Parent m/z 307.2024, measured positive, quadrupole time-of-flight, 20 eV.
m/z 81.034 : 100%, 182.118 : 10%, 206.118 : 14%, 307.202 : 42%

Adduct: [M+H]+
Candidate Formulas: C17H26N2O3 (+2.6 ppm), C15H23FN6 (-5.6 ppm), C14H30N2O3S (-8.5 ppm); 14 CHNOPSFCl formulas within 10 ppm
Formula: C17H26N2O3
Fragments: 206.118 C12H16NO2+, 182.118 C10H16NO2+, 81.034 C5H5O+
Name: 1-cyclohexyl-1-[(furan-3-yl)methyl]-3-[(oxolan-2-yl)methyl]urea
Smiles: O=C(NCC1CCCO1)N(Cc1ccoc1)C1CCCCC1
